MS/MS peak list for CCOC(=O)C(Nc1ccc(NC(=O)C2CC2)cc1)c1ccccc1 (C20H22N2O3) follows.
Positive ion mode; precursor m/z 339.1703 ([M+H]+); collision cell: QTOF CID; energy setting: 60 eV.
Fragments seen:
big peaks: m/z 108.0689
mid-size peaks: m/z 107.0587,180.0814
small peaks: m/z 79.0554,80.0512,81.0583,153.0704
